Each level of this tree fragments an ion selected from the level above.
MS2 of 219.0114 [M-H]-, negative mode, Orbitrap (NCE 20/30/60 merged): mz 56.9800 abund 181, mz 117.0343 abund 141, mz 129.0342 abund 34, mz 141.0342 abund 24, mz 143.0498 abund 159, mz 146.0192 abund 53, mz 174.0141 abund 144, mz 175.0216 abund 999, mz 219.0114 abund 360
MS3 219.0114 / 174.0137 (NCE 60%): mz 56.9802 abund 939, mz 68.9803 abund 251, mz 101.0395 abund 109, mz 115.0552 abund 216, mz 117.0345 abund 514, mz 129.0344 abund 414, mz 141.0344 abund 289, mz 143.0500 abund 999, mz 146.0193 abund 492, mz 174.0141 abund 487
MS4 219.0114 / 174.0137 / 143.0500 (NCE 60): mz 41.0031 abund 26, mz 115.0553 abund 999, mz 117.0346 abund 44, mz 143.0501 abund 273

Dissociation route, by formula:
C11H7O3S-, minus CHO2 gives C10H6OS-
1. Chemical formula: C11H8O3S
2. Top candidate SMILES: O=C(O)c1ccc(-c2ccc(O)cc2)s1
3. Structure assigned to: 5-(4-Hydroxyphenyl)thiophene-2-carboxylic Acid
